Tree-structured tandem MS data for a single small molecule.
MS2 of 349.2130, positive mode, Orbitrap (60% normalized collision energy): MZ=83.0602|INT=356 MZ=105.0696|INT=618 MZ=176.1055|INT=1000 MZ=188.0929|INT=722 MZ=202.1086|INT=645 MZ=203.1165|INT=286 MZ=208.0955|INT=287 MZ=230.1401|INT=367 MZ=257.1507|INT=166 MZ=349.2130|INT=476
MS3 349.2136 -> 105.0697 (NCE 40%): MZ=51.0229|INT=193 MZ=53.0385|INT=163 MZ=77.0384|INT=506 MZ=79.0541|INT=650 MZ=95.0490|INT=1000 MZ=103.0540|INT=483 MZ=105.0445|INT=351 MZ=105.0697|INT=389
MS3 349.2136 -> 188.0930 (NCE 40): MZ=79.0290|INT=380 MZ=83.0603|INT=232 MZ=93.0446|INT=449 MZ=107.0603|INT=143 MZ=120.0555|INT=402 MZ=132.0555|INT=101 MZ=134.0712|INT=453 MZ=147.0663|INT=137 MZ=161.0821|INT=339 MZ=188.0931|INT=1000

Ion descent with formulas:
C20H25N6+ -(C12H16N6)-> C8H9+
C20H25N6+ -(C11H15N)-> C9H10N5+
Q: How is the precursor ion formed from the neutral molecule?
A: [M+H]+
Q: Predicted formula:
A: C20H24N6
Q: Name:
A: 4-(2-methyl-1H-imidazol-1-yl)-6-[4-(2-phenylethyl)piperazin-1-yl]pyrimidine
Q: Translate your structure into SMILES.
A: Cc1nccn1-c1cc(N2CCN(CCc3ccccc3)CC2)ncn1
